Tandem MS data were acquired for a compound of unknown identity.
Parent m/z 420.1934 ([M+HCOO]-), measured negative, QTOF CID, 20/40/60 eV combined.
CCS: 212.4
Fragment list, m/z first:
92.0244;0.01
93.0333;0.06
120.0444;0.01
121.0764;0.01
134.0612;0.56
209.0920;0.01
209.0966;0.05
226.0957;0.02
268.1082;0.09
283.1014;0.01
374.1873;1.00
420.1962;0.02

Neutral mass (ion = [M+HCOO]-): 420.1934 - 44.9982 = 375.1952 Da.
Mass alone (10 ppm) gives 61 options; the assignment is C23H25N3O2, error +1.4 ppm, RDBE 13.
Diagnostic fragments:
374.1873 C23H24N3O2-, loss of formic acid from the adduct (CH2O2)
268.1082 C15H14N3O2-, loss of C9H12O2
209.0966 C15H13O-, loss of C9H13N3O3
134.0612 C8H8NO-, loss of C16H18N2O3
93.0333 C6H5O-, loss of C18H21N3O3
Annotation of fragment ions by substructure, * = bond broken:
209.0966 *C(C)c1cccc(OCc2ccccc2)c1
134.0612 *NC(C)c1cccc(O*)c1
93.0333 *Oc1cccc(*)c1
These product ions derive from CC(NC(=O)C1CC1c1cnn(C)c1)c1cccc(OCc2ccccc2)c1, molecular formula C23H25N3O2.
